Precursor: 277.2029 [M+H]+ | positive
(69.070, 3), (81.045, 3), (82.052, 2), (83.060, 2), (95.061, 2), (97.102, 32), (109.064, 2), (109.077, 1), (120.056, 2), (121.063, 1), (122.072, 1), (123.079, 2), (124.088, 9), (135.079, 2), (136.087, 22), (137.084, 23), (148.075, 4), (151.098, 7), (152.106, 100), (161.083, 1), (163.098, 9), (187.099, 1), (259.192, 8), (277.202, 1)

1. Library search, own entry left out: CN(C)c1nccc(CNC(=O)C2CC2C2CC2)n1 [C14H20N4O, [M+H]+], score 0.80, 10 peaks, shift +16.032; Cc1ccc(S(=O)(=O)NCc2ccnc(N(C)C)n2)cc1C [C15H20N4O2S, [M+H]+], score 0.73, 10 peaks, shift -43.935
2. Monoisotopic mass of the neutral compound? 276.1950
3. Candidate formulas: C15H24N4O (+2.2 ppm), C13H29N2O2P (-3.8 ppm), C14H28O5 (+7.1 ppm), C8H21FN10 (+7.8 ppm), C12H28N4OS (-10.0 ppm); 8 CHNOPSFCl formulas within 10 ppm
4. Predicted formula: C15H24N4O
5. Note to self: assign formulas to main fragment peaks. 152.106 C9H14NO+, 137.084 C6H9N4+, 97.102 C7H13+
6. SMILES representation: CC1CCC(C(=O)NCc2ccnc(N(C)C)n2)CC1
7. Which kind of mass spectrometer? Bruker timsTOF Pro 2
8. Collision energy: 40 eV
9. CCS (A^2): 175.5
